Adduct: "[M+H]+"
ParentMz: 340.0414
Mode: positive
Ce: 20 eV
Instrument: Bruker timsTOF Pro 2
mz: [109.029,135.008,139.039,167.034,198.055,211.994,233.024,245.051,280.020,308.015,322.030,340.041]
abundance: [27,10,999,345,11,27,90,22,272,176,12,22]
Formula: C15H14ClNO4S
Precursor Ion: C15H15ClNO4S+
Fragments: 308.015 C14H11ClNO3S+; 280.020 C13H11ClNO2S+; 167.034 C8H7O4+; 139.039 C7H7O3+
Smiles: COC(=O)Cc1occc1C(=O)Nc1ccc(SC)c(Cl)c1
Name: methyl 2-(3-{[3-chloro-4-(methylsulfanyl)phenyl]carbamoyl}furan-2-yl)acetate
